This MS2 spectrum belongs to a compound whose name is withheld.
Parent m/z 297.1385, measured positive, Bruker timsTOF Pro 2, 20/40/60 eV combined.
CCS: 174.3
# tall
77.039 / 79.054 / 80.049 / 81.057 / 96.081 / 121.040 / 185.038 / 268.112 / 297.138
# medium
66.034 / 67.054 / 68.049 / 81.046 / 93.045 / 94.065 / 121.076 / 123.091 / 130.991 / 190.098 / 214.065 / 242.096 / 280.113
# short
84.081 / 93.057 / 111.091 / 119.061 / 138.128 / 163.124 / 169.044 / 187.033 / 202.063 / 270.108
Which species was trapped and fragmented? [M+H]+
MolecularFormula: C13H20N4O2S
Annotated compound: N-{1-aminospiro[2.3]hexan-5-yl}-1-cyclobutyl-1H-pyrazole-4-sulfonamide
In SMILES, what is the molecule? NC1CC12CC(NS(=O)(=O)c1cnn(C3CCC3)c1)C2
